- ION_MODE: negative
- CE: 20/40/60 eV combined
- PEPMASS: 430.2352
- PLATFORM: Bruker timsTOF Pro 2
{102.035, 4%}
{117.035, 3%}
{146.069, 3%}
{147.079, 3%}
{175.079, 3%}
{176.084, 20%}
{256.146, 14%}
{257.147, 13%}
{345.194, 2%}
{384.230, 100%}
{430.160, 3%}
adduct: [M+HCOO]-
neutral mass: 385.2365
candidate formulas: C14H33ClFN7O2 (+0.4 ppm), C22H31N3O3 (+1.2 ppm), C14H35N5O5S (+2.9 ppm), C22H34ClF2N (+5.7 ppm), C18H35N5S2 (+9.4 ppm); 43 CHNOPSFCl formulas within 10 ppm
formula: C22H31N3O3
fragments: 384.230 C22H30N3O3-, 256.146 C15H18N3O-
neutral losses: CH2O2 (formic acid from the adduct) to 384.230
smiles: CCOc1ccc(C2(CNC(=O)c3cn(C)nc3C(C)C)CCOCC2)cc1
